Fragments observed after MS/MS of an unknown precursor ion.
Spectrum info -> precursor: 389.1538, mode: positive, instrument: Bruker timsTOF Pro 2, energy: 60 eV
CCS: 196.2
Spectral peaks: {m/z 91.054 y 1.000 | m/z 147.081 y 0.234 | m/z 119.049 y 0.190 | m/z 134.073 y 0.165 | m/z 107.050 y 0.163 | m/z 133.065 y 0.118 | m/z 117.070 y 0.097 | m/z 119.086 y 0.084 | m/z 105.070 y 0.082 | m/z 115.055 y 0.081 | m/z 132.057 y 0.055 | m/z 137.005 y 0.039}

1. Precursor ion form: [M+H]+
2. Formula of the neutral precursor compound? C20H24N2O4S
3. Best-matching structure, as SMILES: CCC(NC(=O)c1cc2c(s1)CCOC2)c1ccccc1OCC(=O)NC
